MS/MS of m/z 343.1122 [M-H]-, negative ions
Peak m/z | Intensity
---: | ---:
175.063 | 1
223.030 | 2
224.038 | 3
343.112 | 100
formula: C18H20N2O3S
groups: amide, aniline nitrogen, sulfonamide, benzene ring
smiles: Cc1cccc(C)c1NS(=O)(=O)c1ccc(NC(=O)C2CC2)cc1
instrument: Orbitrap ID-X
collision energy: NCE 20%
